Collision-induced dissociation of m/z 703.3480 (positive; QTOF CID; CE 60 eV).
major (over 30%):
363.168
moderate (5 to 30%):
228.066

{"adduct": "[2M+Na]+", "formula": "C20H24N2O3", "smiles": "CCCC1CCN(C(=O)c2ccccc2N(C)C(=O)c2ccco2)C1"}
